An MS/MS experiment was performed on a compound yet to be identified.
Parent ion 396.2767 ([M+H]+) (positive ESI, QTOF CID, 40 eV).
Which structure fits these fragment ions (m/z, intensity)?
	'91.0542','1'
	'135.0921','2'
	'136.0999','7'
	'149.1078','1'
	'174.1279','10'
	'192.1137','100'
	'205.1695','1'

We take [M+H]+, so the intact neutral weighs 396.2767 - 1.0073 = 395.2694 Da.
Within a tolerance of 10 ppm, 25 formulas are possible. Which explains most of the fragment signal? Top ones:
C20H34FN5O2 -0.6 ppm, 100%
C21H38N3O2P -1.9 ppm, 100%
C23H33N5O +2.3 ppm, 100%
C22H38ClN3O -2.3 ppm, 100%
C20H37N5OS -6.2 ppm, 100%
Candidate C23H33N5O preferred (+2.3 ppm, RDBE 10); candidates such as C20H34FN5O2 achieve the same coverage only with more heteroatom kinds.
Can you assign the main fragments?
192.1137 C10H14N3O+, loss of C13H20N2
174.1279 C12H16N+, loss of C11H18N4O
136.0999 C8H12N2+, loss of C15H22N3O
The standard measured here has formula C23H33N5O and structure Cc1cn2c(n1)C(CNC(=O)N(C)C1CCCN(Cc3ccccc3)C1)CCC2.
Spatial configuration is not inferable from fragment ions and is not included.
